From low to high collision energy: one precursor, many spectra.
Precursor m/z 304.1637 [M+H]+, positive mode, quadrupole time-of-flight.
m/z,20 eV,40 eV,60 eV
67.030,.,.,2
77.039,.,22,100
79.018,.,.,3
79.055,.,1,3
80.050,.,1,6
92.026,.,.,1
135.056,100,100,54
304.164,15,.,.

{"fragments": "135.056 C7H7N2O+", "formula": "C14H20F3N3O", "smiles": "CC(C)(C)CC(NC(=O)c1cc(C2CC2)[nH]n1)C(F)(F)F"}
